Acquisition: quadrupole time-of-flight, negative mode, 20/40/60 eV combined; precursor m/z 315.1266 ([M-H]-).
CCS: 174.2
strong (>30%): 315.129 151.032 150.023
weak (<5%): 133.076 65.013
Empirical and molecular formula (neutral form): C16H17FN4O2. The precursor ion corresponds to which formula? C16H16FN4O2-. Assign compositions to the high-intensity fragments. 151.032 C7H4FN2O-. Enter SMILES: Cn1ccnc1C1OCCCC1Nc1nc2cc(F)ccc2o1.
